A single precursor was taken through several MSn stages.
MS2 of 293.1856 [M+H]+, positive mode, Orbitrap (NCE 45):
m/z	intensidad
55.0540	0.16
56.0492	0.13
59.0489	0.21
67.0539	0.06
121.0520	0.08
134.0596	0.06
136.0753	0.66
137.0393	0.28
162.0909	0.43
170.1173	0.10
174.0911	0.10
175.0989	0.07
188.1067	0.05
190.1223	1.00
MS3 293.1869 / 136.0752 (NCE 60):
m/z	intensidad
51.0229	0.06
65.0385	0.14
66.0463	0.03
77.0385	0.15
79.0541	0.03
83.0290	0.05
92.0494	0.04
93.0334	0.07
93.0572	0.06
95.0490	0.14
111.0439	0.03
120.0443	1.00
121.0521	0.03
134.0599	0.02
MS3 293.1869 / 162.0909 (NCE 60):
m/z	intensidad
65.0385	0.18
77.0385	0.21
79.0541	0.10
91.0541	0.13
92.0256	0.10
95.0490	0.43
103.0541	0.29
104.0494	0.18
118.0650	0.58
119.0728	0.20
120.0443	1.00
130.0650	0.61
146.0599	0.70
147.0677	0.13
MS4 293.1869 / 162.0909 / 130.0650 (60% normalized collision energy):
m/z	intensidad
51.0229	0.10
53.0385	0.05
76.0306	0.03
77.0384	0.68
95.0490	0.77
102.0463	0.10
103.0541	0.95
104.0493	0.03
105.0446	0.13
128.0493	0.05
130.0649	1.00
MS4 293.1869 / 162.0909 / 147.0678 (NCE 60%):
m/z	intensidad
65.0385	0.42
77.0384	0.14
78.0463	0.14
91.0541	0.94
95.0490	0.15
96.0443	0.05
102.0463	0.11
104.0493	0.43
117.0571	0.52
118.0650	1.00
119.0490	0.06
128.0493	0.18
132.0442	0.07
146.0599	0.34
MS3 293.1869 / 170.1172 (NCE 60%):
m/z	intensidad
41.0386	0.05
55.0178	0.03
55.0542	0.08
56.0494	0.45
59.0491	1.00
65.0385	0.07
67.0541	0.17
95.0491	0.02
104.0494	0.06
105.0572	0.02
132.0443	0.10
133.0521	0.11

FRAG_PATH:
C16H25N2O3+, minus C8H15NO2 gives C8H10NO+
C16H25N2O3+, minus C6H13NO2 gives C10H12NO+, minus CH4O gives C9H8N+
C16H25N2O3+, minus C6H13NO2 gives C10H12NO+, minus CH3 gives C9H9NO+
C16H25N2O3+, minus C7H9NO gives C9H16NO2+
FORMULA	C16H24N2O3
SMILES	c1(N2CCC(NC(=O)C(C)OC)CC2)ccccc1OC
